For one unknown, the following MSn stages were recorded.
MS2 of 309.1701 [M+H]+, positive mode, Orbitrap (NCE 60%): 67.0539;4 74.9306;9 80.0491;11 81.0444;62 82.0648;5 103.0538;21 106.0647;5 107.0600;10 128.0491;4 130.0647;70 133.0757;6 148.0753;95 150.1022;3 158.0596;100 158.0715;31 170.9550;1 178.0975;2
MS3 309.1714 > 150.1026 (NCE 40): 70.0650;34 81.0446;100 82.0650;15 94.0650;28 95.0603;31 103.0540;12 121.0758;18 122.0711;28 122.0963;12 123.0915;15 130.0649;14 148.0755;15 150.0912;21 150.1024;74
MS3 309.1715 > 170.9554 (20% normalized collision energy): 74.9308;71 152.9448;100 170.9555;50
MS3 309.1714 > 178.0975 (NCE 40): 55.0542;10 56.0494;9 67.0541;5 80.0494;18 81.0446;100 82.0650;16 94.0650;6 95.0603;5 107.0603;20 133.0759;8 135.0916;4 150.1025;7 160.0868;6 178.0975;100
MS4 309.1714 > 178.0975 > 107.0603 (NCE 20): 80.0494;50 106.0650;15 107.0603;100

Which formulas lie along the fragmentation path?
C18H21N4O+ -(C10H9NO)-> C8H12N3+
C18H21N4O+ -(C9H9N)-> C9H12N3O+ -(C3H5NO)-> C6H7N2+
{"formula": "C18H20N4O", "name": "1-methyl-4-[3-(1H-pyrazol-4-yl)piperidine-1-carbonyl]-1H-indole", "smiles": "Cn1ccc2c(C(=O)N3CCCC(c4cn[nH]c4)C3)cccc21"}
